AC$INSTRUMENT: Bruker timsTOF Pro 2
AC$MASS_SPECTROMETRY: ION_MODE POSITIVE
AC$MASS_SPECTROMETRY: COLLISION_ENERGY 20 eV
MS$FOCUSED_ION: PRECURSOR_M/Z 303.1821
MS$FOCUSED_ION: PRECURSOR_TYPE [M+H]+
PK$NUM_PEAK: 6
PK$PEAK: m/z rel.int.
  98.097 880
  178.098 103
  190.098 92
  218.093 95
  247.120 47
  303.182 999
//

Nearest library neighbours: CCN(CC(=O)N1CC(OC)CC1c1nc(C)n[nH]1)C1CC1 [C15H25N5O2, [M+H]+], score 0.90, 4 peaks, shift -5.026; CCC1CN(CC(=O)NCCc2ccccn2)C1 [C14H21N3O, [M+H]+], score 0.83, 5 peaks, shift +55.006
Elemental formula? C16H22N4O2
What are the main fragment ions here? 218.093 C11H12N3O2+; 178.098 C9H12N3O+; 98.097 C6H12N+
Any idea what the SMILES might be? Cc1ccc(-c2n[nH]c(NC(=O)CN3CC(C)(C)C3)c2C)o1
